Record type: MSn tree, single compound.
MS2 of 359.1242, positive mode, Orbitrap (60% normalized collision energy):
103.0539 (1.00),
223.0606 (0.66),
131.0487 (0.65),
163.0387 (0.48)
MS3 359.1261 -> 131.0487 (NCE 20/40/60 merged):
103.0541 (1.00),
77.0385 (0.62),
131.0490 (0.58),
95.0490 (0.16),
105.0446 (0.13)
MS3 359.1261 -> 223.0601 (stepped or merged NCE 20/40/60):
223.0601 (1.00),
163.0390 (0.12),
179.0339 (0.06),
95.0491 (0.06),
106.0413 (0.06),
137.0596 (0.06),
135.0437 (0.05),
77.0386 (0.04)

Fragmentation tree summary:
C21H20NaO4+ -(C12H13NaO3)-> C9H7O+
What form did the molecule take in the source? [M+Na]+. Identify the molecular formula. C21H20O4. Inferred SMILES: CC1(C)C2Oc3cc(OC)c4c(c3C21)OC(c1ccccc1)CC4=O.
